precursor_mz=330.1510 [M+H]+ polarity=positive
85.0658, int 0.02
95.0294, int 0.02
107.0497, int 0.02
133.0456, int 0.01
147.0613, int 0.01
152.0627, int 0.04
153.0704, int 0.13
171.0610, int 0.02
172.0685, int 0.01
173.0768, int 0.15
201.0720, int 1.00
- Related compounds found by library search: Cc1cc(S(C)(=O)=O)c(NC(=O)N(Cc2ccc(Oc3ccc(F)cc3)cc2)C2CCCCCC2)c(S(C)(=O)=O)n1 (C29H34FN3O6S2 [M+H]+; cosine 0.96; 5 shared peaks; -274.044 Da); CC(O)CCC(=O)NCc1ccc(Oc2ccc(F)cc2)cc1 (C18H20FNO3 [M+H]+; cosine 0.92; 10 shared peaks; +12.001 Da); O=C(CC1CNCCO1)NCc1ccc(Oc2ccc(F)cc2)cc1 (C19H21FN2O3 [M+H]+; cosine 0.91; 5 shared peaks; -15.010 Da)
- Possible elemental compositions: C19H20FNO3 (+3.0 ppm), C11H24FN3O5S (+5.0 ppm), C14H26F3NS2 (-6.5 ppm), C9H24N5O6P (-8.2 ppm), C13H25ClFNO5 (+9.7 ppm); 43 CHNOPSFCl formulas within 10 ppm
- Determine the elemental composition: C19H20FNO3
- State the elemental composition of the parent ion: C19H21FNO3+
- Structural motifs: amide; benzene ring; aryl fluoride
- Annotated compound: N-{[4-(4-fluorophenoxy)phenyl]methyl}oxane-4-carboxamide
- Top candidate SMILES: O=C(NCc1ccc(Oc2ccc(F)cc2)cc1)C1CCOCC1
- MS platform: Bruker timsTOF Pro 2
- CE: 40 eV
- CCS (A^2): 187.3
